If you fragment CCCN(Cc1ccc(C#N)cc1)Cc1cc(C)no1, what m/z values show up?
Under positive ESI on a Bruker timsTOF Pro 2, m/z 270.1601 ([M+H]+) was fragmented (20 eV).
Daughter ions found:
# INTENSE (>30%)
270.161, 116.050
# MODERATE (5-30%)
199.087, 187.124, 72.081, 96.045, 153.103
# FAINT (<5%)
145.077, 213.140, 228.114
